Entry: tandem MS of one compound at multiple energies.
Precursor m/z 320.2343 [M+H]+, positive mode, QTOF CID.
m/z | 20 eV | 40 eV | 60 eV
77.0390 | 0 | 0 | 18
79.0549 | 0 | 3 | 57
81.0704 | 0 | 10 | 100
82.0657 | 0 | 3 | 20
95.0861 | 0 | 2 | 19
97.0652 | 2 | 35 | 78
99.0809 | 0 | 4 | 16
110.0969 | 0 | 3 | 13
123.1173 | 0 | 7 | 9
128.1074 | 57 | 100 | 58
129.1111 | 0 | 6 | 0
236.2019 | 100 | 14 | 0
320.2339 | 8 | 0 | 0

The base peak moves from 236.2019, C15H26NO+, at the lowest energy to 81.0704, C6H9+, at the highest.
{"formula": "C18H29N3O2", "name": "[(2,6-dimethylcyclohex-2-en-1-yl)methyl][(3-methyl-1,2,4-oxadiazol-5-yl)(oxan-4-yl)methyl]amine", "smiles": "C1=C(C)C(CNC(c2nc(C)no2)C2CCOCC2)C(C)CC1"}
